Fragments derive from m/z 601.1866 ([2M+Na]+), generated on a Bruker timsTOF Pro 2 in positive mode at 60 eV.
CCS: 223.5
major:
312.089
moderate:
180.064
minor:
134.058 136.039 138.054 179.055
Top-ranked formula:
C12H19NO5S
Give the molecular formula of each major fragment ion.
312.089 C12H19NNaO5S+; 180.064 C7H11NNaO3+
Structure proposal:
O=C(O)C1CCN(C(=O)CS(=O)(=O)C2CCCC2)C1
